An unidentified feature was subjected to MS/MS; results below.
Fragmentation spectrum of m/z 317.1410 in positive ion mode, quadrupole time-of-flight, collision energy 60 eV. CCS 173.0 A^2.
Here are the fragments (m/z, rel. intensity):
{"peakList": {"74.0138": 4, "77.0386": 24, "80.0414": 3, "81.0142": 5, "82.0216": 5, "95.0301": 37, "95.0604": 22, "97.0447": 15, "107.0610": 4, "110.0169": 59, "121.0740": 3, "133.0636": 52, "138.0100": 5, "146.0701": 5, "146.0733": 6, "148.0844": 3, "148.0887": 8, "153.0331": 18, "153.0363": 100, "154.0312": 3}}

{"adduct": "[M+H]+", "neutral_mass": "316.1336", "precursor_ion": "C16H18FN4O2+", "diagnostic_ions": "77.0386 = phenyl", "formula": "C16H17FN4O2", "smiles": "COc1ccc(C(=O)N2CCCC2c2ccc(N)nn2)c(F)c1"}
